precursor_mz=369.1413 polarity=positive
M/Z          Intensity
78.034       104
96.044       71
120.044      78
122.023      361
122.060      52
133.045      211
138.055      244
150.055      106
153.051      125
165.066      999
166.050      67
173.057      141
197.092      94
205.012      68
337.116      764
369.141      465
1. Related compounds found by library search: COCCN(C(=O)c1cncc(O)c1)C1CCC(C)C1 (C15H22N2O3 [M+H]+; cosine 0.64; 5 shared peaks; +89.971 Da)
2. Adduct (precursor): [M+H]+
3. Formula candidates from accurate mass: C24H20N2S (-1.9 ppm), C18H19F3N2O3 (-2.0 ppm), C13H22F2N4O4S (+2.8 ppm), C24H17FN2O (+4.2 ppm); 52 CHNOPSFCl formulas within 5 ppm
4. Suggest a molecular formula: C18H19F3N2O3
5. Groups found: amide, methoxy, benzene ring, pyridine, trifluoromethyl
6. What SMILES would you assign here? O=C(NC(C)c1cccc(C(F)(F)F)c1)c1ccc(=O)n(CCOC)c1
7. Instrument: Orbitrap ID-X, MSn scans merged into one pseudo-MS2
8. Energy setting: merged NCE 20/30/40/60
